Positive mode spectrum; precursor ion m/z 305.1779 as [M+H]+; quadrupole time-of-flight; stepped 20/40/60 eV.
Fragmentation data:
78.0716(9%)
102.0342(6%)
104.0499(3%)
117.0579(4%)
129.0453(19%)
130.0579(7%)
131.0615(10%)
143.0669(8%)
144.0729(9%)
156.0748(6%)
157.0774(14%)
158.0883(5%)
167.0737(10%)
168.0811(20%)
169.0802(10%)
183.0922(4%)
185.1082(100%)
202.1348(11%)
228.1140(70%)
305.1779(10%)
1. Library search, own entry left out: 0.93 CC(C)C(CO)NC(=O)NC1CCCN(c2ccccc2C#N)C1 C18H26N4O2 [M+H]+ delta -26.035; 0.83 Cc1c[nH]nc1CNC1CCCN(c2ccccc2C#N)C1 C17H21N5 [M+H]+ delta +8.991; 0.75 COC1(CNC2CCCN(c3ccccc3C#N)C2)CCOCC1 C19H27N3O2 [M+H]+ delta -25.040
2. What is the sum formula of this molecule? C16H21FN4O
3. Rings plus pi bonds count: 8
4. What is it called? 1-[1-(2-cyanophenyl)piperidin-3-yl]-3-(3-fluoropropyl)urea
5. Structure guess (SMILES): c1cccc(C#N)c1N1CCCC(NC(=O)NCCCF)C1
